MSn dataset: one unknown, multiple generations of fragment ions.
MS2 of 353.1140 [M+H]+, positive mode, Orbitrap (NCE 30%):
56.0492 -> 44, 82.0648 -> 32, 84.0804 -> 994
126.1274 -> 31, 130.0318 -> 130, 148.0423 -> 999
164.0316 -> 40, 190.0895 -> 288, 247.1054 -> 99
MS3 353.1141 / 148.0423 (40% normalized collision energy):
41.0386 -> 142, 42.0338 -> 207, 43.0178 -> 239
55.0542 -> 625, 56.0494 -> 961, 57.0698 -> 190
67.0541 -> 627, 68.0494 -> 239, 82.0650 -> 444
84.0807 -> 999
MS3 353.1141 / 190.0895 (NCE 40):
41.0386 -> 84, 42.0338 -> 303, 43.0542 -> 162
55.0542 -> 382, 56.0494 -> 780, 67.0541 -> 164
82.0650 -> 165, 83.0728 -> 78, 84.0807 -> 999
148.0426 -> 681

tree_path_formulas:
C14H20F3N2O3S+, minus C9H10F3NO gives C5H10NO2S+
C14H20F3N2O3S+, minus C6H4F3NO gives C8H16NO2S+
{"formula": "C14H19F3N2O3S", "smiles": "c1cc(OCC2CCN(S(=O)(=O)C(C)C)C2)nc(C(F)(F)F)c1"}
